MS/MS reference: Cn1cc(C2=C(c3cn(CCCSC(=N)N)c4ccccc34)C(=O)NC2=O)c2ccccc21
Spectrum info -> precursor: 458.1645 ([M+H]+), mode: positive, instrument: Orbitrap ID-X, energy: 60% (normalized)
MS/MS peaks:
MAJOR, over 30%: [118.0651, 169.0760, 252.0571, 283.1238 [C20H15N2+], 311.1181, 311.1554 [C22H19N2+], 348.0599]
